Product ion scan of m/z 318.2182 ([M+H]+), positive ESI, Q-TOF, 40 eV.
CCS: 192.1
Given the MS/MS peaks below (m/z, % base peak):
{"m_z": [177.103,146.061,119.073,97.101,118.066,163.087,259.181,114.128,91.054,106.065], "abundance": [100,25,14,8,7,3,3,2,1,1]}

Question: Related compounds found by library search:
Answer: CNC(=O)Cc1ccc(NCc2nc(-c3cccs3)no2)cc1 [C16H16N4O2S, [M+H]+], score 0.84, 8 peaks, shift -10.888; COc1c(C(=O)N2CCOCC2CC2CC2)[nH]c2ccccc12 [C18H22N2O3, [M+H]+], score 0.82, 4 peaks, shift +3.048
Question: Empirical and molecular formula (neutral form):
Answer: C18H27N3O2
Question: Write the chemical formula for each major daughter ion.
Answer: 177.103 C10H13N2O+; 146.061 C9H8NO+; 119.073 C8H9N+
Question: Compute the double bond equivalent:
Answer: 7
Question: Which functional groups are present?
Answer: amide; aniline nitrogen; benzene ring
Question: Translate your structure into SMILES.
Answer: CNC(=O)Cc1ccc(NCC(=O)NC2CCCCC2C)cc1
